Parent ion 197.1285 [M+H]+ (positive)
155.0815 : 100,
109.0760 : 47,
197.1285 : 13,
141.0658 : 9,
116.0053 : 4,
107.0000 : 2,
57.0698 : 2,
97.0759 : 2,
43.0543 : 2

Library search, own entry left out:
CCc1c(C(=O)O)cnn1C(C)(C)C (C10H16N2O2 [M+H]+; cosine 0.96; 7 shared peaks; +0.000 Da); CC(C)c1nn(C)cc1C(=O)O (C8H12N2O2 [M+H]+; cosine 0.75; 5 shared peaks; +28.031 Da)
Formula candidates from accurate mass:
C10H16N2O2 (+0.2 ppm), C5H17ClN6 (+4.6 ppm)
What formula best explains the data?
C10H16N2O2
Precursor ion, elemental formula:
C10H17N2O2+
What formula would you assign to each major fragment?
155.0815 C7H11N2O2+, 141.0658 C6H9N2O2+, 109.0760 C6H9N2+
Losses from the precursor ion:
C3H6 (propene) to 155.0815
Q: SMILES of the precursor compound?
Cc1nn(C(C)C)c(C)c1CC(=O)O
Instrument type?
Orbitrap ID-X
Collision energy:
30% (normalized)
